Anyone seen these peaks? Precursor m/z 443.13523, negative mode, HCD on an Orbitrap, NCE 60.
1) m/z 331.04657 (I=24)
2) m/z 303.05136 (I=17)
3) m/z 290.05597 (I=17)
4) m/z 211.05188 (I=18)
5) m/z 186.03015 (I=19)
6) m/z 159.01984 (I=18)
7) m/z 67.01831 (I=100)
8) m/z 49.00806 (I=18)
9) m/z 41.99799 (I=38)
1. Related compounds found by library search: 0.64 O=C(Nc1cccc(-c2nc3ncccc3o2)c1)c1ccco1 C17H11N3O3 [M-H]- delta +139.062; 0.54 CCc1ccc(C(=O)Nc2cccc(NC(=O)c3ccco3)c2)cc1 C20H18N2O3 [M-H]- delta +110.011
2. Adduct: [M-H]-
3. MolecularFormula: C24H20N4O5
4. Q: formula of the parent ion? C24H19N4O5-
5. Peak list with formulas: 331.04657 C17H7N4O4-; 290.05597 C16H8N3O3-; 211.05188 C12H7N2O2-; 186.03015 C9H4N3O2-; 159.01984 C8H3N2O2-; 67.01831 C4H3O-; 49.00806 C4H-; 41.99799 CNO-
6. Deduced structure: CCCN1C(=O)COc2ccc(-c3noc(-c4cccc(NC(=O)c5ccco5)c4)n3)cc21
7. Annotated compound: N-{3-[3-(3-OXO-4-PROPYL-3,4-DIHYDRO-2H-1,4-BENZOXAZIN-6-YL)-1,2,4-OXADIAZOL-5-YL]PHENYL}FURAN-2-CARBOXAMIDE
